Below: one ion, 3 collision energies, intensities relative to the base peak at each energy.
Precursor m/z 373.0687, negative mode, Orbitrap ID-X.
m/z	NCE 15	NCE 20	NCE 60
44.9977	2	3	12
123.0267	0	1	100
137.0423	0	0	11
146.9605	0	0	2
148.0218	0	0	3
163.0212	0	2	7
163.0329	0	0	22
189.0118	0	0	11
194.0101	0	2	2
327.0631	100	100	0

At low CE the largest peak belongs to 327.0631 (C17H15N2OS2-); by high CE, 123.0267 (C7H7S-) is largest.
What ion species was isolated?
[M+HCOO]-
Which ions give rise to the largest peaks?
327.0631 C17H15N2OS2-; 189.0118 C9H5N2OS-; 163.0329 C8H7N2S-; 137.0423 C8H9S-; 123.0267 C7H7S-
What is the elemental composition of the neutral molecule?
C17H16N2OS2
Structure, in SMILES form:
Cc1ccc(SCC(=O)Nc2ccc3nc(C)sc3c2)cc1
